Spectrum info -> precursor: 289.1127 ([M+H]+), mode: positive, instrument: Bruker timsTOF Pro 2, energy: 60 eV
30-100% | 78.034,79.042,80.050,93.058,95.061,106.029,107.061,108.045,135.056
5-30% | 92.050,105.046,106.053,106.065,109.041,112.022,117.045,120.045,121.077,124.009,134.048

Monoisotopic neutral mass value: 288.1045. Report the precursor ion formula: C14H17N4OS+. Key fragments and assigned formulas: 135.056 C7H7N2O+, 108.045 C6H6NO+, 106.029 C6H4NO+, 95.061 C5H7N2+, 93.058 C6H7N+, 80.050 C5H6N+, 79.042 C5H5N+, 78.034 C5H4N+. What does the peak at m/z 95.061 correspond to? C5H7N2+. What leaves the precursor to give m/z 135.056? C7H10N2S. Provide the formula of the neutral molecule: C14H16N4OS. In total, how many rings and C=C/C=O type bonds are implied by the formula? 9. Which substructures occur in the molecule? amide, thioether, pyridine, pyrazole. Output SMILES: Cn1cc(C2CSCCN2C(=O)c2cccnc2)cn1. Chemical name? 3-(1-methyl-1H-pyrazol-4-yl)-4-(pyridine-3-carbonyl)thiomorpholine.
